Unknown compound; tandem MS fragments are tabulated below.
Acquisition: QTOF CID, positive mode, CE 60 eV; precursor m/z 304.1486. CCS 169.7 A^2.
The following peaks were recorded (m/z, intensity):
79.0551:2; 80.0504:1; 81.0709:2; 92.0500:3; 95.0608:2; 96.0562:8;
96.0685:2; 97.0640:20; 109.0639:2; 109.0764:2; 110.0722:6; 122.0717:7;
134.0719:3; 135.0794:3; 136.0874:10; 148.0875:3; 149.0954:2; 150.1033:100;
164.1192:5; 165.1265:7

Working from [M+H]+: M = 304.1486 - 1.0073 = 303.1413 Da.
29 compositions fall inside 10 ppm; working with C16H21N3OS (+2.6 ppm; RDBE 8).
Main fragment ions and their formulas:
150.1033 C8H12N3+, loss of C8H10OS
136.0874 C7H10N3+, loss of C9H12OS
122.0717 C6H8N3+, loss of C10H14OS
110.0722 C5H8N3+, loss of C11H14OS
96.0562 C4H6N3+, loss of C12H16OS
It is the C16H21N3OS compound drawn as COc1ccccc1SCc1nnc2n1CC(C)(C)CC2.
